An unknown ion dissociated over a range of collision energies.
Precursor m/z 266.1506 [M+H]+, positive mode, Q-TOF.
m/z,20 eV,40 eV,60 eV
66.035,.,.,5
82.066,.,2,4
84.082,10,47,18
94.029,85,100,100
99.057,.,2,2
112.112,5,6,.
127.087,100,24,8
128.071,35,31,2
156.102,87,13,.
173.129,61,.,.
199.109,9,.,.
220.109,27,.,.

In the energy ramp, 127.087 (C6H11N2O+) starts as the base peak and 94.029 (C5H4NO+) ends as it.
- Assigned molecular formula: C13H19N3O3
- In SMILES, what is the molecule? C1CN(C(=O)OCC)CCC1NC(=O)c1ccc[nH]1
- What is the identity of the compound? ethyl 4-(1H-pyrrole-2-amido)piperidine-1-carboxylate
